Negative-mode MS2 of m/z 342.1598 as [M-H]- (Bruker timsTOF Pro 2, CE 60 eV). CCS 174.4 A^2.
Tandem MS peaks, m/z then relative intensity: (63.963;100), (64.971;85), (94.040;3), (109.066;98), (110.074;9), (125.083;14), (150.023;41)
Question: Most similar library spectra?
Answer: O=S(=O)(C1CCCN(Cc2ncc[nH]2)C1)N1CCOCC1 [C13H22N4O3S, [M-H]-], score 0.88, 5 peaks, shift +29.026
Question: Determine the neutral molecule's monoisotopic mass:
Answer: 343.1678
Question: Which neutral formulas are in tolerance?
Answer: C14H25N5O3S (-2.1 ppm), C11H26FN5O4S (-5.5 ppm), C13H26FNO8 (+8.3 ppm); 43 CHNOPSFCl formulas within 10 ppm
Question: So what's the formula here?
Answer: C14H25N5O3S
Question: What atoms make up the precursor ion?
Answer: C14H24N5O3S-
Question: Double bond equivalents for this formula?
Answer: 5
Question: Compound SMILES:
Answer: CCc1nc(CN2CCCC(S(=O)(=O)N3CCOCC3)C2)n[nH]1
